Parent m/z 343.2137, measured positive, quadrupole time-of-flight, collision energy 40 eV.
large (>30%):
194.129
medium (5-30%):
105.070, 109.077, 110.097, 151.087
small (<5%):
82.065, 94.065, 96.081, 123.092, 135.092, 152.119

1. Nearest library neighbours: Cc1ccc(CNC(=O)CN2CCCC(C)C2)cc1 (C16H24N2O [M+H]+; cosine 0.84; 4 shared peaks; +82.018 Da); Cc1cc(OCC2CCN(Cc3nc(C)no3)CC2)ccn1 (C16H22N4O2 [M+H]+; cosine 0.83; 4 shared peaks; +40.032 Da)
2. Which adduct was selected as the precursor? [M+H]+
3. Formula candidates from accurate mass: C11H28ClFN8O (+1.6 ppm), C19H26N4O2 (+2.5 ppm), C11H31ClN8S (-4.9 ppm), C24H26N2 (-9.3 ppm); 33 CHNOPSFCl formulas within 10 ppm
4. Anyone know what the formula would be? C19H26N4O2
5. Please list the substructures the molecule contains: amide; tertiary amine; benzene ring; piperidine
6. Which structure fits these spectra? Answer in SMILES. Cc1nc(CC2CCCN(CC(=O)NCc3ccccc3C)C2)no1
